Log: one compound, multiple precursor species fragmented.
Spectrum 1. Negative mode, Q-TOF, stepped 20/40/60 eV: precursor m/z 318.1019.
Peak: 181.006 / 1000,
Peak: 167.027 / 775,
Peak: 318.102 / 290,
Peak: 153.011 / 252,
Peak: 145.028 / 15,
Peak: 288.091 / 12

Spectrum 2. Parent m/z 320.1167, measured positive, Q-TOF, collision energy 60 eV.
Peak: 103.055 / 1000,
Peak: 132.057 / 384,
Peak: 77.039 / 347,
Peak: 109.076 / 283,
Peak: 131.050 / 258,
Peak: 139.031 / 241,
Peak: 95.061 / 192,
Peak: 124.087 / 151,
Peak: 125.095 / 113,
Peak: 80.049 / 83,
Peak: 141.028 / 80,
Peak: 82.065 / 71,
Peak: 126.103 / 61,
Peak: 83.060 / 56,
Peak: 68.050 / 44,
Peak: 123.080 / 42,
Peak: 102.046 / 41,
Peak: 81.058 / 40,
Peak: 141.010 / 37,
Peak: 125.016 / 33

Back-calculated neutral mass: 319.1092 from 318.1019 as [M-H]-, 319.1094 from 320.1167 as [M+H]+.
FORMULA	C16H18ClN3O2
FRAGMENTS	from the [M+H]+ precursor, 139.031 C8H8Cl+, 131.050 C9H7O+, 109.076 C6H9N2+, 103.055 C8H7+, 77.039 C6H5+
SMILES	CCc1nn(C)cc1NC(=O)C1COc2ccc(Cl)cc2C1
NAME	6-chloro-N-(3-ethyl-1-methyl-1H-pyrazol-4-yl)-3,4-dihydro-2H-1-benzopyran-3-carboxamide
